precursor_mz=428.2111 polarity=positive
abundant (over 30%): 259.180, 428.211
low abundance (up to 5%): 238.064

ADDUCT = [M+H]+
FORMULA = C22H29N5O2S
FRAGMENTS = 259.180 C16H23N2O+
SMILES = CC(=O)Nc1ccc(SCCCC(=O)N2CCN(CCc3ccccc3)CC2)nn1
INSTRUMENT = Orbitrap ID-X
COLLISION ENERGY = NCE 15
